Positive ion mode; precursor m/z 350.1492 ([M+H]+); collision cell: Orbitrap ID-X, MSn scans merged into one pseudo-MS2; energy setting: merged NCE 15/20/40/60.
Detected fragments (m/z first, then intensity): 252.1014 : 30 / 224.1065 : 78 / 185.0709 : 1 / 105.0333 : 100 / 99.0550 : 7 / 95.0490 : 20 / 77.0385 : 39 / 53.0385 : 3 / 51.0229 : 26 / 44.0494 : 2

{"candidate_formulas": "C14H20N7O2P (+0.9 ppm), C20H19N3O3 (-2.1 ppm), C13H16FN9O2 (+2.4 ppm), C9H24FN5O6S (-3.5 ppm); 33 CHNOPSFCl formulas within 5 ppm", "formula": "C20H19N3O3", "diagnostic_ions": "105.0333 = benzoyl; 77.0385 = phenyl", "groups": "amide; benzene ring", "smiles": "Cc1cc(NC(=O)C(Cc2ccccc2)NC(=O)c2ccccc2)no1"}
